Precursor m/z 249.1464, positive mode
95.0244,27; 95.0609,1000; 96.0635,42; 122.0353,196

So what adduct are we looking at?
[M+H]+
Calc. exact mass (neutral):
248.1386
Possible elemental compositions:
C11H16N6O (+2.3 ppm), C10H21ClN4O (-5.1 ppm), C16H18F2 (+5.9 ppm); 11 CHNOPSFCl formulas within 10 ppm
Elemental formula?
C11H16N6O
What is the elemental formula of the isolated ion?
C11H17N6O+
Product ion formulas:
122.0353 C5H4N3O+; 95.0609 C5H7N2+
Assigned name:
N,N-dimethyl-5-{[(1-methyl-1H-pyrazol-5-yl)methyl]amino}-1H-pyrazole-4-carboxamide
In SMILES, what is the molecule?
CN(C)C(=O)c1cn[nH]c1NCc1ccnn1C
Which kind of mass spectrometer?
Bruker timsTOF Pro 2
Collision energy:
40 eV
Collision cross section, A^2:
158.9
